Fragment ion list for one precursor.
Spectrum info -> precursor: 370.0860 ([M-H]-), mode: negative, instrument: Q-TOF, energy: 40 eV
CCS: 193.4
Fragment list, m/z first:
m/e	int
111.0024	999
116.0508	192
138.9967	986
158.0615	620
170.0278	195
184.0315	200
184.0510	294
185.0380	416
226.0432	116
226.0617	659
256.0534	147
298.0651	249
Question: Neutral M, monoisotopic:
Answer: 371.0940
Question: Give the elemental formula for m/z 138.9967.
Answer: C5H3N2OS-
Question: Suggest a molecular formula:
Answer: C18H17N3O4S
Question: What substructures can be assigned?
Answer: ester; amide; benzene ring; thiazole
Question: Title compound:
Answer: ethyl 4-methyl-2-(5-methyl-3-phenyl-1,2-oxazole-4-amido)-1,3-thiazole-5-carboxylate
Question: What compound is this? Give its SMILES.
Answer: CCOC(=O)c1sc(NC(=O)c2c(-c3ccccc3)noc2C)nc1C
